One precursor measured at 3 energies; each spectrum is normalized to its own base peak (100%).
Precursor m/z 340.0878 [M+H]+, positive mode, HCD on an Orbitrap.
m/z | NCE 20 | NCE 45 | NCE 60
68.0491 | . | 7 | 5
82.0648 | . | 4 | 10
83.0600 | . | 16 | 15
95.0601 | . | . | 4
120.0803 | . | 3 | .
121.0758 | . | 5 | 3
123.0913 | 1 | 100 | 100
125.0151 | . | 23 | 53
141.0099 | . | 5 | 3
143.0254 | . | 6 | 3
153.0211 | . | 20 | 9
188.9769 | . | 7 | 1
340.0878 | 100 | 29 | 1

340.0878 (C15H19ClN3O2S+) is most intense at low collision energy but is overtaken by 123.0913 (C7H11N2+) at high collision energy.
- Peak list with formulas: 125.0151 C7H6Cl+, 123.0913 C7H11N2+, 83.0600 C4H7N2+
- What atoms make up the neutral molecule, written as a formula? C15H18ClN3O2S
- Candidate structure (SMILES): Cc1c(Cl)cccc1S(=O)(=O)N1CC(Cn2ccnc2C)C1
